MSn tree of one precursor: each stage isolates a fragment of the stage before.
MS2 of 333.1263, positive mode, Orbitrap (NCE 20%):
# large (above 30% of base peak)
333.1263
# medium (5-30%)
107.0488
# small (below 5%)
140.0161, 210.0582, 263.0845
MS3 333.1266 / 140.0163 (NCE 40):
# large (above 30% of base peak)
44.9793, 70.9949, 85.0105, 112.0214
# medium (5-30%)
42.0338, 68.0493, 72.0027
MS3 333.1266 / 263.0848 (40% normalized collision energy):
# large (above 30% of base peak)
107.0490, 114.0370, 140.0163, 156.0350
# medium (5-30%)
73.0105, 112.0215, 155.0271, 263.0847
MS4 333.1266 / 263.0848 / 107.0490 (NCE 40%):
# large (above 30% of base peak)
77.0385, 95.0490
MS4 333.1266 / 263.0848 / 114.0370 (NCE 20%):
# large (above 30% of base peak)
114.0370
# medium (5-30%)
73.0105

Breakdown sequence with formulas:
C17H21N2O3S+, minus C11H15NO2 gives C6H6NOS+
C17H21N2O3S+, minus C4H6O gives C13H15N2O2S+, minus C6H8N2OS gives C7H7O+
C17H21N2O3S+, minus C4H6O gives C13H15N2O2S+, minus C8H7NO2 gives C5H8NS+
Question: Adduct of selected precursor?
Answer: [M+H]+
Question: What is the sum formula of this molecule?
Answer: C17H20N2O3S
Question: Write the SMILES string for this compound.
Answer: Cc1nc(C2CCCOC2)sc1C(=O)NCc1cccc(O)c1
Question: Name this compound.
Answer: N-[(3-hydroxyphenyl)methyl]-4-methyl-2-(oxan-3-yl)-1,3-thiazole-5-carboxamide
